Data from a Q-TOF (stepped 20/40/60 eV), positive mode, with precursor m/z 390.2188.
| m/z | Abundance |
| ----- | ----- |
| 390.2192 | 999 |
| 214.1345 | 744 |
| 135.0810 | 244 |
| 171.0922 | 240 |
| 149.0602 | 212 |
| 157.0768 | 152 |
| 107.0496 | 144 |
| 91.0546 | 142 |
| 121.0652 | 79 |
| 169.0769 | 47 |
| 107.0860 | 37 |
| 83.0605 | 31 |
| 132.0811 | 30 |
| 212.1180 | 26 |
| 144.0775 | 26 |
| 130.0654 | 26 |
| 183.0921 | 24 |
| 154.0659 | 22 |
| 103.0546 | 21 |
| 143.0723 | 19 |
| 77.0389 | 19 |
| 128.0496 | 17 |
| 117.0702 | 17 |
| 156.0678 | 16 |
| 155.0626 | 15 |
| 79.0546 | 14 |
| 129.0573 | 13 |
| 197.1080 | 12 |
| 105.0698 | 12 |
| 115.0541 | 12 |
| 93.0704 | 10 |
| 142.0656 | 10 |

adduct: [M+H]+
formula: C24H27N3O2
smiles: CCOc1ccccc1CCC(=O)N1CCN(c2cncc3ccccc23)CC1
